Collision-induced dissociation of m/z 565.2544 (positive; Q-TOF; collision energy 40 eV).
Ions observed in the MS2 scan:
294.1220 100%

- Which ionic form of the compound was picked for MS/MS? [2M+Na]+
- What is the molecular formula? C15H17N3O2
- Fragment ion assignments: 294.1220 C15H17N3NaO2+
